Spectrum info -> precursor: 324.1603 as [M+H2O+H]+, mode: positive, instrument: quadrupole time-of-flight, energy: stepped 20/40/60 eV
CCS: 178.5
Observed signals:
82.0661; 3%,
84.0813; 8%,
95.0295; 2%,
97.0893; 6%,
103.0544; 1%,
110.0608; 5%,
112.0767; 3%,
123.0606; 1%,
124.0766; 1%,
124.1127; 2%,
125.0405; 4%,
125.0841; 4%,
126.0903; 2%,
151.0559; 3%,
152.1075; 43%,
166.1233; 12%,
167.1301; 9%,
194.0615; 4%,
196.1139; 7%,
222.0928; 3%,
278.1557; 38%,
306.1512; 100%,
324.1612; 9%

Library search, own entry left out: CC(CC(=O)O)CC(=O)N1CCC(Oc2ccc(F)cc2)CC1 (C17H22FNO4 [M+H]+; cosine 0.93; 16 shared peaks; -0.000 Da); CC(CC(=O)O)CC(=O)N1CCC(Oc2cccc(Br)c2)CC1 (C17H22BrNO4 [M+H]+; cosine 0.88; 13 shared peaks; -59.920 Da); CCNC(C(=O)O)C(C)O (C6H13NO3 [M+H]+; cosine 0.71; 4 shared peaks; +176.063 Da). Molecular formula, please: C12H23N3O4S. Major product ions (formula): 306.1512 C12H24N3O4S+; 278.1557 C11H24N3O3S+; 167.1301 C10H17NO+; 166.1233 C10H16NO+; 152.1075 C9H14NO+. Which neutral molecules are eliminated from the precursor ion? H2O (water) to 306.1512. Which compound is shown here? N-[(1-methanesulfonylpiperidin-4-yl)methyl]morpholine-4-carboxamide. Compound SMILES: C1COCCN1C(=O)NCC1CCN(S(C)(=O)=O)CC1.
